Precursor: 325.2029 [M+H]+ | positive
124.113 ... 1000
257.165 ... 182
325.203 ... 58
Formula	C19H24N4O
Precursor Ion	C19H25N4O+
Fragments	257.165 C16H21N2O+; 124.113 C8H14N+
Smiles	O=C(Nc1ccc(Cn2cccn2)cc1)C(C1CC1)N1CCCC1
Instrument	Bruker timsTOF Pro 2
Collision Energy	20 eV
Ccs	190.1
